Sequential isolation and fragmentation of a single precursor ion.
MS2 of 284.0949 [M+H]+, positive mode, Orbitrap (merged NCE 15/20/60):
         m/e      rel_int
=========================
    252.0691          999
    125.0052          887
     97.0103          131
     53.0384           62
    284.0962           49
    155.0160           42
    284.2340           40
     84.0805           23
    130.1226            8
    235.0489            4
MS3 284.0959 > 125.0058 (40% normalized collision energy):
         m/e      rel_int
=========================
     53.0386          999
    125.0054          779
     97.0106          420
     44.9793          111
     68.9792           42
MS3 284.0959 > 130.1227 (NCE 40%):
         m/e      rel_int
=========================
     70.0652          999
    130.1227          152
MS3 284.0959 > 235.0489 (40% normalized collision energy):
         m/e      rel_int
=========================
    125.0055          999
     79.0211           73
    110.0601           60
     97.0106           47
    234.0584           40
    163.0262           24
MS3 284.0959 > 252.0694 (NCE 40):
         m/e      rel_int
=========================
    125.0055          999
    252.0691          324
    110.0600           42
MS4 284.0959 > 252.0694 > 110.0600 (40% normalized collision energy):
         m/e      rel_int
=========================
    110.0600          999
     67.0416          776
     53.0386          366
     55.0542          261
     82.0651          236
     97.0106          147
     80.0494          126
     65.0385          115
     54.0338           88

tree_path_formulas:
C13H18NO4S+ -(C7H13NO3)-> C6H5OS+
C13H18NO4S+ -(CH4O)-> C12H14NO3S+ -(C6H6O2S)-> C6H8NO+
Formula: C13H17NO4S
Smiles: COCc1ccsc1C(=O)N1CCCC(C(=O)O)C1
